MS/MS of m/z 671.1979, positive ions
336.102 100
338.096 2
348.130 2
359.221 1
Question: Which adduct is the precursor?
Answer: [2M+H]+
Question: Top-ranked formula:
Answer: C15H17N3O4S
Question: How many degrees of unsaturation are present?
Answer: 9
Question: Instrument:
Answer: Bruker timsTOF Pro 2
Question: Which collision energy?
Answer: 40 eV
Question: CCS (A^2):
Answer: 238.2
